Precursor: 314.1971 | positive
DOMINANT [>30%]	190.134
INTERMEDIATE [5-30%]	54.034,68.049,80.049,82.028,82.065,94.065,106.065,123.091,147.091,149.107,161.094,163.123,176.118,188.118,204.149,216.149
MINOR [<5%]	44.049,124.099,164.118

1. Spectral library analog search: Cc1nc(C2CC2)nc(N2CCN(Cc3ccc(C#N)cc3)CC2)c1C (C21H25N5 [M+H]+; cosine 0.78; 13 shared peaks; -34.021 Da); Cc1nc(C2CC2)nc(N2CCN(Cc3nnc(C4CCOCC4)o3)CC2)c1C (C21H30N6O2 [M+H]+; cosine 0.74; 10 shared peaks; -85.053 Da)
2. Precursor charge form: [M+H]+
3. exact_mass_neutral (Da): 313.1903
4. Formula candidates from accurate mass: C9H27N7O3S (+0.7 ppm), C17H23N5O (-1.4 ppm), C16H27NO5 (+2.9 ppm); 8 CHNOPSFCl formulas within 5 ppm
5. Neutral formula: C17H23N5O
6. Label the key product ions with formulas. 204.149 C12H18N3+; 190.134 C11H16N3+; 176.118 C10H14N3+; 161.094 C9H11N3+; 149.107 C9H13N2+; 147.091 C9H11N2+; 82.065 C5H8N+; 82.028 C4H4NO+
7. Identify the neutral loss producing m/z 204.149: C5H6N2O
8. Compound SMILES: C1CN(Cc2cocn2)CCN1c1nc(C2CC2)nc(C)c1C
9. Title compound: 2-cyclopropyl-4,5-dimethyl-6-{4-[(1,3-oxazol-4-yl)methyl]piperazin-1-yl}pyrimidine
10. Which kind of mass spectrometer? Orbitrap ID-X
11. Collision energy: 60% (normalized)
